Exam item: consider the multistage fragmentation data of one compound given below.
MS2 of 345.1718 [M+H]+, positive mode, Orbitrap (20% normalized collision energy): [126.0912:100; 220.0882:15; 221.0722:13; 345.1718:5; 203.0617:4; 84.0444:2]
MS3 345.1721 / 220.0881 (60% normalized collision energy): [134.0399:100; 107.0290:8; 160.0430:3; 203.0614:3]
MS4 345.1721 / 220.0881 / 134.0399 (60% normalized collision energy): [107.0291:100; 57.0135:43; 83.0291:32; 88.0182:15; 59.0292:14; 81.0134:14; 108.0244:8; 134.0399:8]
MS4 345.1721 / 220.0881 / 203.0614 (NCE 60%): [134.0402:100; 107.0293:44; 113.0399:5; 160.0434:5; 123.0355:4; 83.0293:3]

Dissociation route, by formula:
C18H22FN4O2+, minus C7H11NO gives C11H11FN3O+, minus H3N gives C11H8FN2O+
Based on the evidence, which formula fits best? C18H21FN4O2
Enter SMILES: CC(C)N1CC(NC(=O)c2cc(-c3ccc(F)cc3)n(C)n2)CC1=O
